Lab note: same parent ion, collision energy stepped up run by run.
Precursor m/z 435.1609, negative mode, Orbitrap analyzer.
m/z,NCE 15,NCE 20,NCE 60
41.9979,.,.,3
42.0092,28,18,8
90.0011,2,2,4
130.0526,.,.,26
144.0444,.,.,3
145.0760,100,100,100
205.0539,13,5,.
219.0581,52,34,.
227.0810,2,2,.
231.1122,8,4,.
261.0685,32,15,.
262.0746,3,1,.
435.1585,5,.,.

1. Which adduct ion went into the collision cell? [M-H]-
2. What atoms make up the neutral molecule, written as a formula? C22H24N6O2S
3. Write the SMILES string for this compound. n1(-c2ccccc2CC)nnnc1SCC(=O)NCCc1c[nH]c2cc(OC)ccc12
